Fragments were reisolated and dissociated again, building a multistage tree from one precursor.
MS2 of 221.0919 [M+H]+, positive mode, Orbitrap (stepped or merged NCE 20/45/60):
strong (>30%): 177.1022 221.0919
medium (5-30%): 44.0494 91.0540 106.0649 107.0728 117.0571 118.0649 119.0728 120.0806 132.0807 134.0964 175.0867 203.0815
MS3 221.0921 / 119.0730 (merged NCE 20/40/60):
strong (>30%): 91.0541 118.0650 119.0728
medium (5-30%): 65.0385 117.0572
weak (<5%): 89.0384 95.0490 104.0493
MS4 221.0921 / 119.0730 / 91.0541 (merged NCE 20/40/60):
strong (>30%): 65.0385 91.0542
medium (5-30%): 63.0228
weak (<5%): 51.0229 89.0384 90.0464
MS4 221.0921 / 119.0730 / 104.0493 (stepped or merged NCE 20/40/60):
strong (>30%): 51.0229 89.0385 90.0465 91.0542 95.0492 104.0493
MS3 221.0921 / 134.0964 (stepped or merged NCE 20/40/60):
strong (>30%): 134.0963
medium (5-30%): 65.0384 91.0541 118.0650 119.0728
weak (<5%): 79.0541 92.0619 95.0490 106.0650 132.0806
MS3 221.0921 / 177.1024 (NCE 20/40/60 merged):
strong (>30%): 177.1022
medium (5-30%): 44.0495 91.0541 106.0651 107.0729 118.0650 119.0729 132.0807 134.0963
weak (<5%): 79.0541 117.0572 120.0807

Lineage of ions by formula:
C11H13N2O3+, minus C3H4NO3 gives C8H9N+, minus CH2N gives C7H7+
C11H13N2O3+, minus C3H4NO3 gives C8H9N+, minus CH3 gives C7H6N+
C11H13N2O3+, minus C2HNO3 gives C9H12N+
C11H13N2O3+, minus CO2 gives C10H13N2O+
1. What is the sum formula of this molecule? C11H12N2O3
2. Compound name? 3-methyl-4-(2-oxoimidazolidin-1-yl)benzoic acid
3. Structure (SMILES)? Cc1cc(C(=O)O)ccc1N1CCNC1=O
